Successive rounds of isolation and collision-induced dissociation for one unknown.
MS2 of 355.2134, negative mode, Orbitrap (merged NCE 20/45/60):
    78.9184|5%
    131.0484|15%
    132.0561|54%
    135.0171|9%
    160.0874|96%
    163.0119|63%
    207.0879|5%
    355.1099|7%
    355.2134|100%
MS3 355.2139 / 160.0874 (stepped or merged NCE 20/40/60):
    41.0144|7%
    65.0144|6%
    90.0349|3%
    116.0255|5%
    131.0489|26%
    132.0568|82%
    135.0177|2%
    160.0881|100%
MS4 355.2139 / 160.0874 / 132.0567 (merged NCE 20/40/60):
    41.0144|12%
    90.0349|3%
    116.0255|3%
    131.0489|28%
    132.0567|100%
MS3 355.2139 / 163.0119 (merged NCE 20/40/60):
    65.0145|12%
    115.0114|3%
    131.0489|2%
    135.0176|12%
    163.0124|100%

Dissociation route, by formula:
C20H27N4O2-, minus C11H17NO2 gives C9H10N3-, minus C2H4 gives C7H6N3-
Determine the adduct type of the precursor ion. [M-H]-. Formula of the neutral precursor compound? C20H28N4O2. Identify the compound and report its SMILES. c12nc(C)c(C(=O)NC3CCC4(CCOCC4)CC3)cc1cnn2CC.
